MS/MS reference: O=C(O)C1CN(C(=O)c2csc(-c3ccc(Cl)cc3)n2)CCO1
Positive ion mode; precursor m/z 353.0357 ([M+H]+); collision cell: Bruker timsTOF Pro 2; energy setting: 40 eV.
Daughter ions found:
strong (>30%): 221.9785 [C10H5ClNOS+]
medium (5-30%): 150.0114 193.9834 [C9H5ClNS+] 239.9893
weak (<5%): 86.0606 [C4H8NO+]
